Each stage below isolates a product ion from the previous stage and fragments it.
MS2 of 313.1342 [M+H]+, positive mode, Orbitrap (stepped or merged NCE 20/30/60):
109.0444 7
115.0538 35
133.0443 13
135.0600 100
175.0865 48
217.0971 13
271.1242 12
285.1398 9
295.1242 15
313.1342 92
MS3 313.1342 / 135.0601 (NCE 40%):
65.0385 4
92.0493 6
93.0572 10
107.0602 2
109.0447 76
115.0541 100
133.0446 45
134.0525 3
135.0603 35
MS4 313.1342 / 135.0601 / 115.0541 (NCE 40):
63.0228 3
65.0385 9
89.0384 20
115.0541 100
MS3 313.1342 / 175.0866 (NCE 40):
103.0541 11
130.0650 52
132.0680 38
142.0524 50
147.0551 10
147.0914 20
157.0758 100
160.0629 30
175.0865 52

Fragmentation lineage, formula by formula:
C18H18FN2O2+, minus C9H10N2O2 gives C9H8F+, minus FH gives C9H7+
C18H18FN2O2+, minus C8H7FO gives C10H11N2O+
1. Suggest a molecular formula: C18H17FN2O2
2. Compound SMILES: C1CC1(C(=O)Nc1cccc(NC(C)=O)c1)c1ccc(F)cc1
